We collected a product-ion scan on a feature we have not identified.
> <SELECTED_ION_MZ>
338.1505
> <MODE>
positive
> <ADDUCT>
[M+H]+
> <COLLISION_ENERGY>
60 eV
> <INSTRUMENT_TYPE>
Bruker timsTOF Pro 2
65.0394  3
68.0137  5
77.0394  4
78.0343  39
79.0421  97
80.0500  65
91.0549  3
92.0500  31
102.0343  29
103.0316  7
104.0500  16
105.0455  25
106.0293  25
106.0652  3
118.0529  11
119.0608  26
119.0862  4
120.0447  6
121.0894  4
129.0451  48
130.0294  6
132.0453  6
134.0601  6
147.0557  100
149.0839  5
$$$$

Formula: C19H19N3O3
Smiles: CC(C)(C)c1ccc(O)c(NC(=O)c2cc(-c3cccnc3)on2)c1
